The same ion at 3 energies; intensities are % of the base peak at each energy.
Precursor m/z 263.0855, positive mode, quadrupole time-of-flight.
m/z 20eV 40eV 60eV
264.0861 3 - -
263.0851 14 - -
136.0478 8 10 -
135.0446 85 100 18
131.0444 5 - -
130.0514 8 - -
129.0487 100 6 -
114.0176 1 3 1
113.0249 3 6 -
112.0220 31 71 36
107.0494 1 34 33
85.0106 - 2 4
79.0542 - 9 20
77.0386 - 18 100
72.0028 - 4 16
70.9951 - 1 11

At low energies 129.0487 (C5H9N2S+) dominates the spectrum; 77.0386 (C6H5+) does so at high energies.
Adduct	[M+H]+
Fragments	135.0446 C8H7O2+; 129.0487 C5H9N2S+; 112.0220 C5H6NS+; 107.0494 C7H7O+; 79.0542 C6H7+; 77.0386 C6H5+
Formula	C13H14N2O2S
Smiles	Cc1ccc(O)c(C(=O)NCc2nc(C)cs2)c1
